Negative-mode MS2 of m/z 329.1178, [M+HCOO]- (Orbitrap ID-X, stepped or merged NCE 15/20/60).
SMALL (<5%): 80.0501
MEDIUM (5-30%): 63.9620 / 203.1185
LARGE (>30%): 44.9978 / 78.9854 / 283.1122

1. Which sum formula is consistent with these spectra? C13H20N2O3S
2. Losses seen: CH2O2 (formic acid from the adduct) to 283.1122
3. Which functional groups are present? amide; sulfone
4. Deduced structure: Cc1[nH]ccc1C(=O)N1CCCC(S(C)(=O)=O)CC1
